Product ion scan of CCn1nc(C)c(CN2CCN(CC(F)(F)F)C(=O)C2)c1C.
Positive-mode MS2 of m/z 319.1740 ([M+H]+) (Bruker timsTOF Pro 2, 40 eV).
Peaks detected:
strong (>30%): 109.0764 137.1077 167.0794
medium (5-30%): 94.0655 95.0730 108.0686 195.0740
weak (<5%): 82.0656 96.0807 124.0372 125.1076 138.0528
